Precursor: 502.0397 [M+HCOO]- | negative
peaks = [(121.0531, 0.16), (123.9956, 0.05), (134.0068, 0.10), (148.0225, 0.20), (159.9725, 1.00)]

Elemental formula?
C22H17Cl2N3O2S
Determine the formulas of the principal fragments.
159.9725 C6H4Cl2N-, 148.0225 C8H6NS-, 134.0068 C7H4NS-, 123.9956 C6H3ClN-
Identify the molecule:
diflapolin
Can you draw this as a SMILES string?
Cc1cc(OCc2nc3ccccc3s2)ccc1NC(=O)Nc1ccc(Cl)c(Cl)c1
MS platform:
Orbitrap ID-X
Energy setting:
NCE 60%
